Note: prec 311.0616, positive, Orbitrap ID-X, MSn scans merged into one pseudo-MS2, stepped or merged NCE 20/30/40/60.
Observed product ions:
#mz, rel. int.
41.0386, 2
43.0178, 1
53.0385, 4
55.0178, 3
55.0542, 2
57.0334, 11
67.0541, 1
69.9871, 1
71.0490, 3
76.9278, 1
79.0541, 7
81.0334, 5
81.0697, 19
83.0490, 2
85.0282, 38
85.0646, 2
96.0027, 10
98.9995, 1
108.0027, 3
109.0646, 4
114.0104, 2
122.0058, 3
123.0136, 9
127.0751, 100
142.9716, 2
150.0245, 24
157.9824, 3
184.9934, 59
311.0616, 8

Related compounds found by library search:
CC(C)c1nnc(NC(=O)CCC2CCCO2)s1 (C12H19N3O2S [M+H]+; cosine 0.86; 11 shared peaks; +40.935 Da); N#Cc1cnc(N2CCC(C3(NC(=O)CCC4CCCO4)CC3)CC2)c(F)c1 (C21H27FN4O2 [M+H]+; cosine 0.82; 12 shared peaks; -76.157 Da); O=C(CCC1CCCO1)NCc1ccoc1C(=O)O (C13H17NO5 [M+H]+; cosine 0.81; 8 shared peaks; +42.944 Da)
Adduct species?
[M+H]+
exact_mass_neutral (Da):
310.0543
Candidate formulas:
C14H15ClN2O2S (+0.2 ppm), C22H11Cl (-1.9 ppm), C10H18Cl2F2O4 (-2.2 ppm), C10H13F3N4S2 (+3.1 ppm), C12H14N4O2S2 (-4.8 ppm); 41 CHNOPSFCl formulas within 5 ppm
What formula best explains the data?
C14H15ClN2O2S
Top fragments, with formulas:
184.9934 C7H6ClN2S+; 127.0751 C7H11O2+; 85.0282 C4H5O2+
functional_groups:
amide, benzene ring, thiazole, aryl chloride
SMILES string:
O=C(CCC1CCCO1)Nc1nc2ccc(Cl)cc2s1
